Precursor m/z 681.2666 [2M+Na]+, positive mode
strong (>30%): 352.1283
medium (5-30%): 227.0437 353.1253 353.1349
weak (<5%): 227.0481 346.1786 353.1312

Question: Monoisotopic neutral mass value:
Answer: 329.1376
Question: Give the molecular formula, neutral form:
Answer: C17H19N3O4
Question: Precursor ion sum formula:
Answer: C34H38N6NaO8+
Question: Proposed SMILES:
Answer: C1(NC(=O)Cn2cnc3ccccc3c2=O)(C(=O)O)CCCCC1
Question: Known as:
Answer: 1-[2-(4-oxo-3,4-dihydroquinazolin-3-yl)acetamido]cyclohexane-1-carboxylic acid
Question: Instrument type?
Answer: Bruker timsTOF Pro 2
Question: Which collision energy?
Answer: 40 eV
Question: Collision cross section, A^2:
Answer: 247.1
